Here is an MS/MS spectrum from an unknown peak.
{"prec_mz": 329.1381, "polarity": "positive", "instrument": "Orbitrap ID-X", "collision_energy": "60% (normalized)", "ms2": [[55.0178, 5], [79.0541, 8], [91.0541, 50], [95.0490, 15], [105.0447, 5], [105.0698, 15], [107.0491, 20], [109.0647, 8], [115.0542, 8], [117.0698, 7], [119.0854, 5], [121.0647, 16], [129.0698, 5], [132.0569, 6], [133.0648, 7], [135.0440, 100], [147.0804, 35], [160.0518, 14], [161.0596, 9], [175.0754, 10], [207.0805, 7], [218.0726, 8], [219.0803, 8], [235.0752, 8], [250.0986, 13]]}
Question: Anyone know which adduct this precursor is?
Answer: [M+H]+
Question: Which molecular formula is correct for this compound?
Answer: C19H20O5
Question: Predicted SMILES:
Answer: c1(OC)ccccc1C(CCC(=O)O)C(=O)c1ccccc1OC
